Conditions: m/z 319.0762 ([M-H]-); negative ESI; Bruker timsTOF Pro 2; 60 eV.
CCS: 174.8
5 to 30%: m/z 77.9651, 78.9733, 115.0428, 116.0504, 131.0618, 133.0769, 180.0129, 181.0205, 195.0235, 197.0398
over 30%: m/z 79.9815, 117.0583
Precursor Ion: C15H15N2O4S-
Fragments: 181.0205 C8H7NO2S-; 117.0583 C8H7N-; 79.9815 H2NO2S-
Formula: C15H16N2O4S
Rdbe: 9
Groups: amide, sulfonamide, benzene ring, furan
Smiles: Cc1cc(C(=O)N2CCc3ccc(S(N)(=O)=O)cc32)c(C)o1
